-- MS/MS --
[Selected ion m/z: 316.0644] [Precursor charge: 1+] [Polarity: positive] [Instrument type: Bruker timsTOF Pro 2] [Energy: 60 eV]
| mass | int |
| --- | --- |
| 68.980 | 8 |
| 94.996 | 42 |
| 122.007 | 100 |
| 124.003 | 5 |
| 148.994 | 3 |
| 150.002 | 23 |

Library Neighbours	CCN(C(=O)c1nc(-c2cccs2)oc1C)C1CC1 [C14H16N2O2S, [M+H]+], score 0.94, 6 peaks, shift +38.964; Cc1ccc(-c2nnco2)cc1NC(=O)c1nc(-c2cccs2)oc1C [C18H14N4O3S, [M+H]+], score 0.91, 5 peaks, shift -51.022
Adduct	[M+H]+
Candidate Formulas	C16H13NO4S (+1.9 ppm), C8H17N3O6S2 (+4.0 ppm), C11H20Cl2NO3P (+4.2 ppm), C14H16ClFNO2P (-6.3 ppm), C12H6F5N5 (+8.8 ppm); 60 CHNOPSFCl formulas within 10 ppm
Formula	C16H13NO4S
Precursor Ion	C16H14NO4S+
Smiles	COc1ccc(OC(=O)c2nc(-c3cccs3)oc2C)cc1
